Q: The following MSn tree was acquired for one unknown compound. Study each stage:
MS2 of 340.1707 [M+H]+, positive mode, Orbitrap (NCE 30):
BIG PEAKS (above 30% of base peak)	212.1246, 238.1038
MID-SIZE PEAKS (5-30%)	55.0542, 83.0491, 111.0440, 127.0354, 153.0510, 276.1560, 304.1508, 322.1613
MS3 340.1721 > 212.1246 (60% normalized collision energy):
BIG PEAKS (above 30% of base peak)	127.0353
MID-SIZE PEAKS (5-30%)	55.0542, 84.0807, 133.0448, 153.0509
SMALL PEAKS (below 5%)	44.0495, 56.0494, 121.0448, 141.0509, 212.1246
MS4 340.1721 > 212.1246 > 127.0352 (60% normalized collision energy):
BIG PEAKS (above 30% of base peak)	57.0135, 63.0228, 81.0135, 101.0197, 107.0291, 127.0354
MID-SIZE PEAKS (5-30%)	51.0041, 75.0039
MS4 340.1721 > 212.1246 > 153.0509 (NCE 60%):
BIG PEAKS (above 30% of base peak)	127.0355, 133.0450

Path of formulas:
C18H24F2NO3+ -(C6H8O3)-> C12H16F2N+ -(C5H11N)-> C7H5F2+
C18H24F2NO3+ -(C6H8O3)-> C12H16F2N+ -(C3H9N)-> C9H7F2+
Anyone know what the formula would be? C18H23F2NO3. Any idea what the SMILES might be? O=C(C(O)C1(O)CCC1)N1CCC(Cc2cc(F)ccc2F)CC1.
